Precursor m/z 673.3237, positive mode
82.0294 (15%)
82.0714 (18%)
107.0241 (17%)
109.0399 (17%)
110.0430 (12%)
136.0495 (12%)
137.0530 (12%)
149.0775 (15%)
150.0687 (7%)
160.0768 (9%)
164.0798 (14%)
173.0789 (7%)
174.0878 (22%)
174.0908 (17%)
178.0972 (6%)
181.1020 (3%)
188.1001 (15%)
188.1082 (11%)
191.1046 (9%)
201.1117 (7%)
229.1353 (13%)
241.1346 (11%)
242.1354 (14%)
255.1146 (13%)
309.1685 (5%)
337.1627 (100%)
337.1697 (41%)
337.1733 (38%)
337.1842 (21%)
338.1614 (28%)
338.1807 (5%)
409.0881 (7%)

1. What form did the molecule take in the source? [2M+H]+
2. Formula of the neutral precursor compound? C19H20N4O2
3. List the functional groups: amide; methoxy; benzene ring; indole; piperidine
4. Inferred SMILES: COc1ccc2[nH]cc(C3CCN(C(=O)c4ccnnc4)CC3)c2c1
5. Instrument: Bruker timsTOF Pro 2
6. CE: 60 eV
7. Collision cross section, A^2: 255.3
